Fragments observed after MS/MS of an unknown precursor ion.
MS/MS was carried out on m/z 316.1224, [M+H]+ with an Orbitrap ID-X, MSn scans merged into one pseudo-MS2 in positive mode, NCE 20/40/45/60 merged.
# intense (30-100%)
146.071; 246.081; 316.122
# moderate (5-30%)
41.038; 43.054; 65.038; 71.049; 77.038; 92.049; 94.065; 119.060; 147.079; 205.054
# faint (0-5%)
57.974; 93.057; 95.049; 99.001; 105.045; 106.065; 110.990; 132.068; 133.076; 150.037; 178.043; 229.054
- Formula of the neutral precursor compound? C15H17N5OS
- Structure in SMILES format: Cc1cc(-c2nn3c(C)nnc3s2)ccc1NC(=O)C(C)C
- Which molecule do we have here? 2-methyl-N-[2-methyl-4-(3-methyl[1,2,4]triazolo[3,4-b][1,3,4]thiadiazol-6-yl)phenyl]propanamide
